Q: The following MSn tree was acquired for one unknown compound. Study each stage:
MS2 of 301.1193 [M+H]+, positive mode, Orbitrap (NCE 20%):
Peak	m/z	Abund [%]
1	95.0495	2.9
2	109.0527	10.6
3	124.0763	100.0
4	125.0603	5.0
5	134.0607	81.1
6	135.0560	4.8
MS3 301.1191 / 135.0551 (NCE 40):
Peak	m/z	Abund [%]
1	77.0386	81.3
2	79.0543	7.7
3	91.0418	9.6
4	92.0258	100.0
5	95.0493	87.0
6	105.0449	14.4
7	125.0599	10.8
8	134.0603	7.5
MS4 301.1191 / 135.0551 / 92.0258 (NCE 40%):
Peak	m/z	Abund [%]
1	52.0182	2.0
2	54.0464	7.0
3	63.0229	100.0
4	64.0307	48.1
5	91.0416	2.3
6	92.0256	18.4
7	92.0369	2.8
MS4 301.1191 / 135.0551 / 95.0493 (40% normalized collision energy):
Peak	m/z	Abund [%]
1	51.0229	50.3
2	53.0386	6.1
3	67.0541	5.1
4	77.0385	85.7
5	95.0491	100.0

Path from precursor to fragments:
C16H17N2O4+, minus C9H10O3 gives C7H7N2O+, minus CH3N2 gives C6H4O+
C16H17N2O4+, minus C9H10O3 gives C7H7N2O+, minus CN2 gives C6H7O+
1. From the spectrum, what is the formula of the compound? C16H16N2O4
2. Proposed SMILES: COc1ccc(C=NOC(=O)Nc2ccccc2OC)cc1
